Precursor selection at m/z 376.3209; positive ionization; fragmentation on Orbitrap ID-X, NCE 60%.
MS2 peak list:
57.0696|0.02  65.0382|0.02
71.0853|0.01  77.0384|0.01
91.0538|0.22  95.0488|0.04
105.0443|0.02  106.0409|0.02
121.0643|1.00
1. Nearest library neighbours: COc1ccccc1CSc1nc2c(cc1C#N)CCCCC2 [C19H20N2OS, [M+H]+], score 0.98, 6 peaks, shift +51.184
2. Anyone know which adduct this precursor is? [M+H]+
3. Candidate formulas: C24H41NO2 (-0.3 ppm), C17H41N7S (-2.1 ppm), C21H42FNO3 (-3.3 ppm); 5 CHNOPSFCl formulas within 5 ppm
4. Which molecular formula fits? C24H41NO2
5. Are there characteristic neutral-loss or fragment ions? 91.0538 = benzyl/tropylium
6. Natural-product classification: Fatty acids / Fatty amides
7. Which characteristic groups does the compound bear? amide, methoxy, benzene ring, long alkyl chain
8. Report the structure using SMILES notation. CCCCCCCCCCCCCCCC(=O)NCc1cccc(OC)c1
9. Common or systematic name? N-(3-Methoxybenzyl)palmitamide
10. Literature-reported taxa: Lepidium meyenii
